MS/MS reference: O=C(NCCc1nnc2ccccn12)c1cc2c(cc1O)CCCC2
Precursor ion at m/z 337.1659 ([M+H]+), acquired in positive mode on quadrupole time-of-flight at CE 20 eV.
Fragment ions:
strong [> 30 %]	163.0984 [C8H11N4+]; 337.1664 [C19H21N4O2+]
medium [5–30 %]	175.0762 [C11H11O2+]; 146.0720 [C8H8N3+]
